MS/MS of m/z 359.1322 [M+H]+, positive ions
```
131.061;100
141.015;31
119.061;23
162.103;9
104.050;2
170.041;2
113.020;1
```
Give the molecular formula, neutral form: C18H16F2N4O2. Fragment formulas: 162.103 C9H12N3+, 141.015 C7H3F2O+, 131.061 C8H7N2+, 119.061 C7H7N2+. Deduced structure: CN(Cc1nc2ccccc2[nH]1)C(=O)CNC(=O)c1cc(F)cc(F)c1. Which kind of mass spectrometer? Bruker timsTOF Pro 2. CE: 40 eV. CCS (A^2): 181.1.
